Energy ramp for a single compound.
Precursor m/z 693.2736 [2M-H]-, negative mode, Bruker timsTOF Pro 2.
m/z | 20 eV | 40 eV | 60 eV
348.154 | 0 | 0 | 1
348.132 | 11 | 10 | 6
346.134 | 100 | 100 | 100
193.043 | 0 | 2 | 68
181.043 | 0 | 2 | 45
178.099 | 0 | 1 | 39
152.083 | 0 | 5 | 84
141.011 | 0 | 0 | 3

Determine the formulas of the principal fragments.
193.043 C11H10ClO-; 181.043 C10H10ClO-; 178.099 C9H12N3O-; 152.083 C7H10N3O-
What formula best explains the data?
C18H22ClN3O2
Tentative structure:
c1(CC)nn(C)cc1C(=O)N1CCC(c2cc(C)c(Cl)cc2O)C1
